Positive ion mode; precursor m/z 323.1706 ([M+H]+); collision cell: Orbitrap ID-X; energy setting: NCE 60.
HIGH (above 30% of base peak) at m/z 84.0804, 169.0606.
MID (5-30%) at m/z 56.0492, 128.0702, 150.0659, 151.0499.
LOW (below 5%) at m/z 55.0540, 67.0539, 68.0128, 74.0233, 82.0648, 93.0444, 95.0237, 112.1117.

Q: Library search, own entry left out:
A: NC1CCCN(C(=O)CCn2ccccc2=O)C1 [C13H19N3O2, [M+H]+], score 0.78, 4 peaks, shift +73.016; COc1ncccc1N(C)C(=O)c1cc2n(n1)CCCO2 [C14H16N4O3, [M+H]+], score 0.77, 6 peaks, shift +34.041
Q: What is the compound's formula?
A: C15H22N4O4
Q: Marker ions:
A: 84.0804 = tetrahydropyridinium (piperidine type)
Q: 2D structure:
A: CCOC(=O)N1CCC(NC(=O)c2cc3n(n2)CCCO3)CC1
